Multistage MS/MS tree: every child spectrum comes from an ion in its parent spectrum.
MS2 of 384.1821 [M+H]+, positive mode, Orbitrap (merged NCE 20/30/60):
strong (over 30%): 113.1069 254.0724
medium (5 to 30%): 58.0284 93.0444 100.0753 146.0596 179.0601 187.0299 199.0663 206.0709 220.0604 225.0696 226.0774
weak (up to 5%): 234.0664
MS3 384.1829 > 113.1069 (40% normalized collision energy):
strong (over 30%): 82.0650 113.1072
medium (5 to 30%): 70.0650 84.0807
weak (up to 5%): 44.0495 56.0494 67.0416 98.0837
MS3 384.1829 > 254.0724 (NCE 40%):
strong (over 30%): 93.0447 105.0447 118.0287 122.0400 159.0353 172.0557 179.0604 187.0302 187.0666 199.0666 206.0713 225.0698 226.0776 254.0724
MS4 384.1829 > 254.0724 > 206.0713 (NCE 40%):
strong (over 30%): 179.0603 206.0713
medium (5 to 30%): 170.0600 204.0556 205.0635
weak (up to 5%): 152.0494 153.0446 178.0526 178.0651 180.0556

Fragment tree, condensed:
C20H23FN5O2+ -(C14H10FN3O2)-> C6H13N2+
C20H23FN5O2+ -(C6H14N2O)-> C14H9FN3O+ -(CHFO)-> C13H8N3+
What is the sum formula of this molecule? C20H22FN5O2. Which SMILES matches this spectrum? n1(-c2c(C(=O)N(C)CCCC(=O)NC)cnn2-c2ccccc2F)cccc1.
